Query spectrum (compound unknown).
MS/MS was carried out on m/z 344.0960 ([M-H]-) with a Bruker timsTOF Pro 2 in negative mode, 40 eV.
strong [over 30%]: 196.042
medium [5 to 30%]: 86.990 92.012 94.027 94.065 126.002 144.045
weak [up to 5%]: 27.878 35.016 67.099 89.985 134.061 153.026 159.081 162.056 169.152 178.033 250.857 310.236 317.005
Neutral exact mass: 345.1035. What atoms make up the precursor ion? C18H18NO4S-. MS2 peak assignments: 196.042 C9H10NO2S-; 159.081 C11H11O-; 126.002 C5H4NOS-; 94.065 C6H8N-. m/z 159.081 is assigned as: C11H11O-. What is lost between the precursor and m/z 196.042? C9H8O2. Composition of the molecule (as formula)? C18H19NO4S. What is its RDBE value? 10. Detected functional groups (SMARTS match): carboxylic acid, amide, alcohol, benzene ring, thiophene. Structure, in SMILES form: O=C(O)c1csc(C(=O)NCC2(CO)CCC2c2ccccc2)c1.
